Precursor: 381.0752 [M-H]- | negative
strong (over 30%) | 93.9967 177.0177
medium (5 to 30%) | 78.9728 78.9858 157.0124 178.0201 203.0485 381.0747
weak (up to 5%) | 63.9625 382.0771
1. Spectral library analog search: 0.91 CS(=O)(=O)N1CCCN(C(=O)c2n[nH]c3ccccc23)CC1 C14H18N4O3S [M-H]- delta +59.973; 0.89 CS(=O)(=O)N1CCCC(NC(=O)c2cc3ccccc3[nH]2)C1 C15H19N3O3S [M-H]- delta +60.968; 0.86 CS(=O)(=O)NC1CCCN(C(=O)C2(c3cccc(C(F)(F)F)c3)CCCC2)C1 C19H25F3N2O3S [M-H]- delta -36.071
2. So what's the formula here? C17H19FN2O3S2
3. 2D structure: CS(=O)(=O)NC1CCCN(C(=O)c2ccc(-c3ccccc3F)s2)C1
4. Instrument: Bruker timsTOF Pro 2
5. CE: 40 eV
6. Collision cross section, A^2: 190.3
